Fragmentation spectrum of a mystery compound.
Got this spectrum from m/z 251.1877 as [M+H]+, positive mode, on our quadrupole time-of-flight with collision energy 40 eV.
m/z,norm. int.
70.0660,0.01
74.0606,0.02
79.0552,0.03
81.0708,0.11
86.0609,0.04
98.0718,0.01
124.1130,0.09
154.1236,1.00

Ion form [M+H]+; neutral M computed as 251.1877 - 1.0073 = 250.1804.
Got 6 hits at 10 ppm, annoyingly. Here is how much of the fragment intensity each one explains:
C10H23FN4O2 -0.3 ppm, 7%
C11H27N2O2P -2.4 ppm, 6%
C13H22N4O +4.2 ppm, 100%
C10H26N4OS -9.2 ppm, 6%
Consensus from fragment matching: C13H22N4O (+4.2 ppm error, RDBE 5).
Main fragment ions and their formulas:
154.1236 C9H16NO+, loss of C4H7N3
124.1130 C8H14N+, loss of C5H9N3O
86.0609 C4H8NO+, loss of C9H15N3
81.0708 C6H9+, loss of C7H14N4O
Note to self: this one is Cc1nnc(CN2CCOC3(CCCC3)C2)n1C, C13H22N4O.
Caveat: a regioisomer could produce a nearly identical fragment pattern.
